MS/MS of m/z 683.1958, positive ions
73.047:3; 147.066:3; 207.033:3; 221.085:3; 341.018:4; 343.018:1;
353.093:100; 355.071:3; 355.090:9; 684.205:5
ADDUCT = [2M+Na]+
FORMULA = C17H18N2O3S
INSTRUMENT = Bruker timsTOF Pro 2
COLLISION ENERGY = stepped 20/40/60 eV
CCS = 240.0
